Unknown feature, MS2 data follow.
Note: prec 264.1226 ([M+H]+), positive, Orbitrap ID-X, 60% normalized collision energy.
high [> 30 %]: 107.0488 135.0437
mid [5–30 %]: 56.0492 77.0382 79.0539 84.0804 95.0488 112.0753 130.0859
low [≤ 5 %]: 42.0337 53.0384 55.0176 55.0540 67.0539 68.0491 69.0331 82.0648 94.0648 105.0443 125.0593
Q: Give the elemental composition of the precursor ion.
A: C14H18NO4+
Q: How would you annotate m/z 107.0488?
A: C7H7O+
Q: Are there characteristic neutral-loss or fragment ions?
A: 84.0804 = tetrahydropyridinium (piperidine type), 77.0382 = phenyl
Q: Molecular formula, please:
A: C14H17NO4
Q: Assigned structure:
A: Cc1ccc(O)c(C(=O)N2CCC(C(=O)O)CC2)c1
